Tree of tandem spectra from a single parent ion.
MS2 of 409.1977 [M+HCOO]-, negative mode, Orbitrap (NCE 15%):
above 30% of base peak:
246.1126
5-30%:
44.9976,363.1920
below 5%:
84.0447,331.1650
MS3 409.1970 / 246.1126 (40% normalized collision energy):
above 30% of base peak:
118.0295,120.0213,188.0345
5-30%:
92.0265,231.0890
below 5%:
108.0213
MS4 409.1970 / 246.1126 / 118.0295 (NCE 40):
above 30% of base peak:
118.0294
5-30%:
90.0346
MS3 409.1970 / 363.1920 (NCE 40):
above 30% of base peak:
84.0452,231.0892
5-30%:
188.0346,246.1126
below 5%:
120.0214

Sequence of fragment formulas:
C20H29N2O7-, minus C6H13NO4 gives C14H16NO3-, minus C7H12O2 gives C7H4NO-
C20H29N2O7-, minus CH2O2 gives C19H27N2O5-
Q: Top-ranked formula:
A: C19H28N2O5
Q: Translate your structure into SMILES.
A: COC(=O)CCCNC(=O)C(CC(C)C)NC(=O)c1ccc(OC)cc1
